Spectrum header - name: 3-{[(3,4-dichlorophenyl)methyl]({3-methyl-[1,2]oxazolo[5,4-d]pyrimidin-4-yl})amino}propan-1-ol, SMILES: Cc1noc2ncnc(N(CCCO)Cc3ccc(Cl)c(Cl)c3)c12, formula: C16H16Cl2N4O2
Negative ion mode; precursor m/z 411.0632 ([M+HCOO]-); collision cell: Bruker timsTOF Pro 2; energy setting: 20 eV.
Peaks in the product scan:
```text
[290.9967] 549
[292.0072] 56 = C13H8Cl2N3O-
[365.0577] 999 = C16H15Cl2N4O2-
[366.0661] 23 = C16H16Cl2N4O2-
```
Ion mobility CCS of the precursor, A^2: 192.3
